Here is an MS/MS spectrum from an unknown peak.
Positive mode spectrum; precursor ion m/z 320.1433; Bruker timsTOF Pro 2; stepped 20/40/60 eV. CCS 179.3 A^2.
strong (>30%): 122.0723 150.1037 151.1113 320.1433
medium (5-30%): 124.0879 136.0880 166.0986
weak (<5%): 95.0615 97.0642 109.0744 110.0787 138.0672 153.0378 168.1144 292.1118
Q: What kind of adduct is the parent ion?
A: [M+H]+
Q: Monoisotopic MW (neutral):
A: 319.1354
Q: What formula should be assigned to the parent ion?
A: C16H22N3O2S+
Q: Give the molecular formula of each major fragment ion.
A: 150.1037 C8H12N3+; 136.0880 C7H10N3+; 122.0723 C6H8N3+
Q: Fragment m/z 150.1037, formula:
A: C8H12N3+
Q: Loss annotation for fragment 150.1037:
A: C8H10O2S
Q: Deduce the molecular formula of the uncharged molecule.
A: C16H21N3O2S
Q: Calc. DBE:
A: 8
Q: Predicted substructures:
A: sulfone; benzene ring
Q: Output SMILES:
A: Cc1ccc(S(=O)(=O)Cc2nnc(C3CCC3)n2C)cc1C
